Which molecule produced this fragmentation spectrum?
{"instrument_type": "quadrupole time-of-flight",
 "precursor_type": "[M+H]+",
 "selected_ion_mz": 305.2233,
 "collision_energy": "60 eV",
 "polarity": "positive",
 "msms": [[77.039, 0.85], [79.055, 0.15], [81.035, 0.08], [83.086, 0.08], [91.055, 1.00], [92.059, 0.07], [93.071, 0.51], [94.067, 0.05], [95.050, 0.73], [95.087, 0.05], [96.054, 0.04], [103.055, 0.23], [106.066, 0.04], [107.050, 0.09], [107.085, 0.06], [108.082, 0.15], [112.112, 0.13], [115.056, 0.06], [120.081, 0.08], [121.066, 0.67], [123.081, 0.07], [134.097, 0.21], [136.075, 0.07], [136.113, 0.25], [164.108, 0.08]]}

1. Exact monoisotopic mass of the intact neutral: 304.2151
2. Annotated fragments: 95.050 C6H7O+; 91.055 C7H7+; 77.039 C6H5+
3. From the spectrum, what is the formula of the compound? C18H28N2O2
4. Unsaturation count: 6
5. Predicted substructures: amide; tertiary amine; furan
6. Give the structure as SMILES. CC(C(=O)N(C)C1CCCCC1)N1CCCc2occc2C1
